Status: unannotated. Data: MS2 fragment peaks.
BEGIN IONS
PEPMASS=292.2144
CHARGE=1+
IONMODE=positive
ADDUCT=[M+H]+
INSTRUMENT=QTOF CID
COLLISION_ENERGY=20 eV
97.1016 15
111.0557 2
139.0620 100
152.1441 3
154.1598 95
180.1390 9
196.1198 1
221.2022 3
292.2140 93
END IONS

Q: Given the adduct [M+H]+, what is the neutral mass? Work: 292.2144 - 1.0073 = 291.2071 Da.
There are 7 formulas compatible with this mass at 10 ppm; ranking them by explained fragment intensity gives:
C15H25N5O +4.2 ppm, 100%
C15H33NS2 +5.8 ppm, 93%
C12H26FN5O2 +0.2 ppm, 51%
C13H30N3O2P -1.5 ppm, 51%
C12H29N5OS -7.4 ppm, 50%
Result: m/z 180.1390 explained (C11H18NO+, C15H25N5O); not explained (C15H33NS2).
The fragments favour C15H25N5O (+4.2 ppm; RDBE 6).
Identify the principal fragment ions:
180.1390 C11H18NO+, loss of C4H8N4
154.1598 C10H20N+, loss of C5H6N4O
139.0620 C5H7N4O+, loss of C10H19N
97.1016 C7H13+, loss of C8H13N5O
Matched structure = 1-(cyclohexylmethyl)-1-cyclopropyl-3-(1,5-dimethyl-1H-1,2,3-triazol-4-yl)urea, C15H25N5O, Cc1c(NC(=O)N(CC2CCCCC2)C2CC2)nnn1C
